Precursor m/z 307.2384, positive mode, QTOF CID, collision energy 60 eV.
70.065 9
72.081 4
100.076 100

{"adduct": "[M+H]+", "neutral_mass": "306.2307", "formula": "C18H30N2O2", "groups": "amide, tertiary amine, morpholine", "smiles": "C(CC12CC3CC(CC(C3)C1)C2)NC(=O)CN1CCOCC1"}
